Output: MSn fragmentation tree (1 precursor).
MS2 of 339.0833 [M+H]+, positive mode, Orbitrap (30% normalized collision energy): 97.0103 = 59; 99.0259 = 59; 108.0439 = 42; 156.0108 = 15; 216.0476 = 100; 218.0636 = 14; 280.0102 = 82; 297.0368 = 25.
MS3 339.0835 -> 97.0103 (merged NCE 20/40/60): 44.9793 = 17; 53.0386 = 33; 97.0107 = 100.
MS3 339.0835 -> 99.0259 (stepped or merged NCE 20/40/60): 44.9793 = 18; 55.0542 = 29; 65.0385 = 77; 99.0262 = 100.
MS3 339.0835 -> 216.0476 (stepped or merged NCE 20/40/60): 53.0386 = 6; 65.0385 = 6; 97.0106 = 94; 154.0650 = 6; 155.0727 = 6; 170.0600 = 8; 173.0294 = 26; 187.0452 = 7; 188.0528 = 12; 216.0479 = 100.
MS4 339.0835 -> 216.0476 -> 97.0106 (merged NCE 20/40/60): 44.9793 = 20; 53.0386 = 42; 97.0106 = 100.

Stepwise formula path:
C15H19N2O3S2+ -(C10H14N2O3S)-> C5H5S+
C15H19N2O3S2+ -(C10H12N2O3S)-> C5H7S+
C15H19N2O3S2+ -(C3H9NO2S)-> C12H10NOS+ -(C7H5NO)-> C5H5S+
Formula	C15H18N2O3S2
Smiles	CC(C)NS(=O)(=O)c1ccc(NC(=O)Cc2cccs2)cc1
